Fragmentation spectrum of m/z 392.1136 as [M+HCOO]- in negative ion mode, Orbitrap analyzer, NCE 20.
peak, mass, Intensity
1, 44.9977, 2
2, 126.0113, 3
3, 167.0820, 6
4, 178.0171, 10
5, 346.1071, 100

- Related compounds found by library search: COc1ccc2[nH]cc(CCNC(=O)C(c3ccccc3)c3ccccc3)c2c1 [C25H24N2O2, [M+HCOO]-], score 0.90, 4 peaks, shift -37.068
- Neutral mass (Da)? 347.1149
- Which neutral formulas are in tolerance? C9H17F4N7OS (+0.7 ppm), C21H17NO4 (-1.0 ppm), C11H21ClF3N5S (-1.2 ppm), C16H18ClN5O2 (+1.4 ppm), C22H13N5 (-4.9 ppm); 39 CHNOPSFCl formulas within 5 ppm
- Molecular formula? C16H18ClN5O2
- Fragment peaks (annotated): 346.1071 C16H17ClN5O2-, 178.0171 C8H5ClN3-, 167.0820 C8H11N2O2-
- Losses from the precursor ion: CH2O2 (formic acid from the adduct) to 346.1071
- Predicted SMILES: c1cc(Cl)ccc1-n1ncc(C(=O)NC2(C(N)=O)CCCCC2)n1
